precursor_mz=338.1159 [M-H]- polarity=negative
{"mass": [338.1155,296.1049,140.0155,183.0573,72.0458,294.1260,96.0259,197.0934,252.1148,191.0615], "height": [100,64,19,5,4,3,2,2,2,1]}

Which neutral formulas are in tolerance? C15H18FN3O5 (+0.4 ppm), C15H24ClF2NOS (-1.0 ppm), C11H22F4NO4P (+2.7 ppm); 60 CHNOPSFCl formulas within 10 ppm. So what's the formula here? C15H18FN3O5. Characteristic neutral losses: C2H2O (ketene) to 296.1049. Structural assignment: CC(=O)N(CC(=O)O)CC1CN(C(=O)c2cncc(F)c2)CCO1. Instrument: Bruker timsTOF Pro 2. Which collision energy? 20 eV. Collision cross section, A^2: 172.8.
